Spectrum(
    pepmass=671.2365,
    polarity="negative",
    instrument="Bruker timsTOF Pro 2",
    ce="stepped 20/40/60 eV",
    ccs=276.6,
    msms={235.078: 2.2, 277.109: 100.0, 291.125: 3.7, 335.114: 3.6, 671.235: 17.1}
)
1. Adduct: [2M-H]-
2. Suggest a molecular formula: C18H16N4O3
3. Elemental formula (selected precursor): C36H31N8O6-
4. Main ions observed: 335.114 C18H15N4O3-; 291.125 C17H15N4O-
5. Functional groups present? carboxylic acid; benzene ring; pyrazole; pyrimidine
6. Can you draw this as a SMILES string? Cn1cc(-c2ccnc(C=Cc3ccc(OCC(=O)O)cc3)n2)cn1
